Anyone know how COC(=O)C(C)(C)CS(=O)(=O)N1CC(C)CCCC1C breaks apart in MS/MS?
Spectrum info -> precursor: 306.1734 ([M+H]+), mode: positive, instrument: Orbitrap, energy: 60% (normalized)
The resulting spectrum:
Tall, >30%: 59.049 [C3H7O+]
Medium, 5-30%: 69.070 [C5H9+]	55.054 [C4H7+]
Short, <5%: 73.065 [C4H9O+]	41.039 [C3H5+]	142.046	57.070 [C4H9+]	128.143 [C8H18N+]
